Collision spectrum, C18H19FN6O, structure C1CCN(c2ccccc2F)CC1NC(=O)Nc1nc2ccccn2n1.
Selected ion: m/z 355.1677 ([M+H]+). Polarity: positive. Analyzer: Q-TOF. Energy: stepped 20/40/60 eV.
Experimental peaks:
peakList = [(122.0405,48,"C7H5FN+"),(135.0669,23,"C6H7N4+"),(136.0569,23,"C8H7FN+"),(150.0721,36,"C9H9FN+"),(161.0465,1000,"C7H5N4O+"),(178.1034,366,"C11H13FN+"),(195.1297,230,"C11H16FN2+"),(355.1686,149,"C18H20FN6O+")]
Collision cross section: 183.4
